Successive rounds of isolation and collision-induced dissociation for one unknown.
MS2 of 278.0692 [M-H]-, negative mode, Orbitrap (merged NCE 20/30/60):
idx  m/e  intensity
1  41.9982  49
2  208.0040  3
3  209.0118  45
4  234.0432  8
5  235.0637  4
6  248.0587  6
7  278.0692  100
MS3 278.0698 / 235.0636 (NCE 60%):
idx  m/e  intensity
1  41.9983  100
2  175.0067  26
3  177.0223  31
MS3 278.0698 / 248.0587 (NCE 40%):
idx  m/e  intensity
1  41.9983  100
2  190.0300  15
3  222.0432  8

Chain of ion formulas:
C13H13ClN3O2-, minus CHNO gives C12H12ClN2O-
C13H13ClN3O2-, minus CH2O gives C12H11ClN3O-
1. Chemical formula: C13H14ClN3O2
2. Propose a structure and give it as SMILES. O=C1N=C(N2CCOCC2)CN1c1ccc(Cl)cc1
3. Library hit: Imepitoin
